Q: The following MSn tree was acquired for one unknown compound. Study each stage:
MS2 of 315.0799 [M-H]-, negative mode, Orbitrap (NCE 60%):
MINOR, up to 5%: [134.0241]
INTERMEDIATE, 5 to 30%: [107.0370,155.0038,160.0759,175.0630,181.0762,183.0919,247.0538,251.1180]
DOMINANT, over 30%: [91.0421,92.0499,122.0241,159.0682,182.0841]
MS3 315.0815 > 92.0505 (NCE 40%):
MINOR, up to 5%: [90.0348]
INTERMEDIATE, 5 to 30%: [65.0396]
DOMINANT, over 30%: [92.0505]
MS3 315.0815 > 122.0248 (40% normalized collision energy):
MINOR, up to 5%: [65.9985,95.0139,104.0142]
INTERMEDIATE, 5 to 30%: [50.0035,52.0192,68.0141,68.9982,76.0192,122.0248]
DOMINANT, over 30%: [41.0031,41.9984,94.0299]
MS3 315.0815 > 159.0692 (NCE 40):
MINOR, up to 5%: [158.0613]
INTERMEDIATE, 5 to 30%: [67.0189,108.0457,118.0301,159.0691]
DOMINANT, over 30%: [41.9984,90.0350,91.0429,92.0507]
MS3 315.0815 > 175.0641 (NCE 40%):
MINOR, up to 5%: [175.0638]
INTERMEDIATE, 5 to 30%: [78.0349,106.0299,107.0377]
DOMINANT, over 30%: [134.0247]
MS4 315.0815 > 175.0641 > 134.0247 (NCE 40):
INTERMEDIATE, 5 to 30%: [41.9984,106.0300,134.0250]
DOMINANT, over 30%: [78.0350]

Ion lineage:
C16H15N2O3S- -(C10H9NO3S)-> C6H6N-
C16H15N2O3S- -(C6H6NO2S)-> C10H9NO-
1. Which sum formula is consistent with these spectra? C16H16N2O3S
2. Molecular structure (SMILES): N(C(=O)C1CC1)c1ccc(S(=O)(=O)Nc2ccccc2)cc1
